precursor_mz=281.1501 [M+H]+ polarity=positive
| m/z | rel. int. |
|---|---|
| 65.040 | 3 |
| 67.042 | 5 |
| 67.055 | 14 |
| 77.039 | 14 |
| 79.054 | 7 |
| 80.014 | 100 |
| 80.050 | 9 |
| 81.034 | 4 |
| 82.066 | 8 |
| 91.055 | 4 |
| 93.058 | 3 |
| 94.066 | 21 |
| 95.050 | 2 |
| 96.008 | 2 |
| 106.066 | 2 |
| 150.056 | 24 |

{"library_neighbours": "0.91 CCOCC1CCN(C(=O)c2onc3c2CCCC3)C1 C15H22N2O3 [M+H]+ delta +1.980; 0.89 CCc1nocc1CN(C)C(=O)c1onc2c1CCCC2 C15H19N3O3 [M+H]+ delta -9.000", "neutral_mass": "280.1423", "candidate_formulas": "C14H26ClFS (+0.2 ppm), C14H20N2O4 (+1.8 ppm), C12H22F2N2OS (+2.6 ppm), C12H17FN6O (-7.0 ppm), C14H21ClN4 (-9.5 ppm); 18 CHNOPSFCl formulas within 10 ppm", "formula": "C14H20N2O4", "groups": "amide, alcohol, methoxy, pyrrolidine", "smiles": "COC1CC(CO)N(C(=O)c2onc3c2CCCC3)C1", "instrument": "Bruker timsTOF Pro 2", "collision_energy": "60 eV", "ccs": "164.9"}
